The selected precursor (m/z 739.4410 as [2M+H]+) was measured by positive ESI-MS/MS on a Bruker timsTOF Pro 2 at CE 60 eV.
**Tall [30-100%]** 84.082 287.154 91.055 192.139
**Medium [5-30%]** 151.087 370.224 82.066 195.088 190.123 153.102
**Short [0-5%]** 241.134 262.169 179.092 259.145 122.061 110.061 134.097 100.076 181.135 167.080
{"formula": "C20H27N5O2", "fragments": "192.139 C12H18NO+, 91.055 C7H7+, 84.082 C5H10N+", "diagnostic_ions": "91.055 = benzyl/tropylium, 84.082 = tetrahydropyridinium (piperidine type)", "smiles": "O=C(c1cn(C2CCNCC2)nn1)N1CCC(OCc2ccccc2)CC1"}
